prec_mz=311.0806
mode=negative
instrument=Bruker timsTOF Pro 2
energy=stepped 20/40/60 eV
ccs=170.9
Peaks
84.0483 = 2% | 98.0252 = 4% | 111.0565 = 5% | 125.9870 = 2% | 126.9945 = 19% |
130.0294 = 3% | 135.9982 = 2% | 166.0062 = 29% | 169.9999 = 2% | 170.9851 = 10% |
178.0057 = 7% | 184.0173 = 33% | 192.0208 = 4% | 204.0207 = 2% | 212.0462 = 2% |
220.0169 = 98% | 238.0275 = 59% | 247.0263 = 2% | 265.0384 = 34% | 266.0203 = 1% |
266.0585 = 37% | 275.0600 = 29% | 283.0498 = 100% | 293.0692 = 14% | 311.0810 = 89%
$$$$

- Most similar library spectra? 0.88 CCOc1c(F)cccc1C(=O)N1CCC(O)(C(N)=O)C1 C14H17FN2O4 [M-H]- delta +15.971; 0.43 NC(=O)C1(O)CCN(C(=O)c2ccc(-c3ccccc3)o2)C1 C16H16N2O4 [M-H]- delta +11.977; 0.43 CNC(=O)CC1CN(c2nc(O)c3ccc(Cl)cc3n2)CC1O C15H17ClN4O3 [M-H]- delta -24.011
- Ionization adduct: [M-H]-
- Best-fit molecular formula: C14H17ClN2O4
- Mass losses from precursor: C2H4 (ethylene) to 283.0498, CH3NO (formamide (or NH3 + CO)) to 266.0585, C2H6O (ethanol) to 265.0384
- Best-matching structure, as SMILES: CCOc1cc(Cl)ccc1C(=O)N1CCC(O)(C(N)=O)C1
